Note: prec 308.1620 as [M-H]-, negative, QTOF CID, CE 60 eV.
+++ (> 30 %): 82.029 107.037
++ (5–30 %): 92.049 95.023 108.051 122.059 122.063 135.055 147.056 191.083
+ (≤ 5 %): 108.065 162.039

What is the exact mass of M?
309.1689
Which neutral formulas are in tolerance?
C15H23N3O4 (+1.4 ppm), C13H20FN7O (-6.7 ppm), C15H23F4NO (-7.4 ppm), C12H27N3O4S (-9.5 ppm); 20 CHNOPSFCl formulas within 10 ppm
From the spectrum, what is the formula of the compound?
C15H23N3O4
Propose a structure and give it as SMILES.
Cc1onc(C2CC2)c1C(=O)NC(CO)CN1CCOCC1
